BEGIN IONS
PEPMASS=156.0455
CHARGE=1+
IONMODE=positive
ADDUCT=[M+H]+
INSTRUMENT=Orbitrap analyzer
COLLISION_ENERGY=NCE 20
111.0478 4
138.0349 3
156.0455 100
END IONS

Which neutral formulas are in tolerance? C7H6FNO2 (-0.2 ppm)
Neutral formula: C7H6FNO2
Interpreted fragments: 138.0349 C7H5FNO+; 111.0478 C6H6FN+
What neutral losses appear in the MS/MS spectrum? H2O (water) to 138.0349
Rings/DBs: 5
Give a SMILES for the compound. O=C(O)Cc1cncc(F)c1
